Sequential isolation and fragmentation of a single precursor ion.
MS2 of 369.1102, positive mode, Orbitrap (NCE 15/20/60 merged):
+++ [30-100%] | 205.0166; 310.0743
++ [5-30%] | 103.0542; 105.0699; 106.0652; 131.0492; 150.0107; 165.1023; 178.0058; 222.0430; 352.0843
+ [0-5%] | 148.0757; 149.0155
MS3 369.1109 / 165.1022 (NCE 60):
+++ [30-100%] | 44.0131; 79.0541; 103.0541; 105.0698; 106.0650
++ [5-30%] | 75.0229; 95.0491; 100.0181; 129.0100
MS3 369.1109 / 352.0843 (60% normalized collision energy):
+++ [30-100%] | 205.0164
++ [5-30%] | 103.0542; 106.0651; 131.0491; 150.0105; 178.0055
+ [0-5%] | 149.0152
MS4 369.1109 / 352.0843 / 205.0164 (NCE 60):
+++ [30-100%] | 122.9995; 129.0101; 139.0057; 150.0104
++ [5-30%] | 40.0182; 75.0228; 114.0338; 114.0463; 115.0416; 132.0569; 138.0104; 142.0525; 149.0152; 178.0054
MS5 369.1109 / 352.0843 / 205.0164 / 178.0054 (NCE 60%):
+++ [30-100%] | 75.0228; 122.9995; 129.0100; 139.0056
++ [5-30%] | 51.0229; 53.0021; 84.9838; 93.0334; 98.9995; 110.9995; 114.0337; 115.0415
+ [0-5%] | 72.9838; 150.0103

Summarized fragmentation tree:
C19H18ClN4O2+, minus C10H5ClN2O gives C9H13N2O+
C19H18ClN4O2+, minus H3N gives C19H15ClN3O2+, minus C9H9NO gives C10H6ClN2O+, minus CHN gives C9H5ClNO+
Question: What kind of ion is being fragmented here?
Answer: [M+H]+
Question: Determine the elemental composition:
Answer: C19H17ClN4O2
Question: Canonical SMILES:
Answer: NC(=O)CC(NC(=O)c1cn[nH]c1-c1ccccc1Cl)c1ccccc1
